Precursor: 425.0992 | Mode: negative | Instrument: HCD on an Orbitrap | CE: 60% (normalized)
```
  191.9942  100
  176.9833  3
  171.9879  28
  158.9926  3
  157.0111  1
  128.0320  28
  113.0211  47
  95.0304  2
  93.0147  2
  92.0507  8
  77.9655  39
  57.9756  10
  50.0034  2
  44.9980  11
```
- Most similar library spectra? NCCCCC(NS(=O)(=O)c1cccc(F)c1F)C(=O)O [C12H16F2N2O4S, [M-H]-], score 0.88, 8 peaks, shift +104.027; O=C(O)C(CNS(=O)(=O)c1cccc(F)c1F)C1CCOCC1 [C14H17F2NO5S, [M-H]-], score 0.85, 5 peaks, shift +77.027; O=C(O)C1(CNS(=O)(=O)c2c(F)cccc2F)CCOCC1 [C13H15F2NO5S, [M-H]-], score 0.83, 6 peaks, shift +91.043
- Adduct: [M+HCOO]-
- Which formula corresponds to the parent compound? C18H18F2N2O3S
- Any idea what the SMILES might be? c1cccc(NC(=O)C2CCN(S(=O)(=O)c3cccc(F)c3F)CC2)c1
- Known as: 1-(2,3-difluorobenzenesulfonyl)-N-phenylpiperidine-4-carboxamide
